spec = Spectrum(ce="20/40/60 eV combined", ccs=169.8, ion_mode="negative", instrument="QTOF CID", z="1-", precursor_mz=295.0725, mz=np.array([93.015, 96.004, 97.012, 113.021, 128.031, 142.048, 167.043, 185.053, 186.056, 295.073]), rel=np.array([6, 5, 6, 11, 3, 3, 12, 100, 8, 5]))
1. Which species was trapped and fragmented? [M-H]-
2. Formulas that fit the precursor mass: C14H14F2N2OS (+1.0 ppm), C9H18ClN4O3P (-2.5 ppm), C12H18ClFO5 (-9.8 ppm); 50 CHNOPSFCl formulas within 10 ppm
3. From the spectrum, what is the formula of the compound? C14H14F2N2OS
4. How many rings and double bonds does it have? 8
5. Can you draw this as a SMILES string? O=C(CNc1cc(F)cc(F)c1)NCCc1cccs1
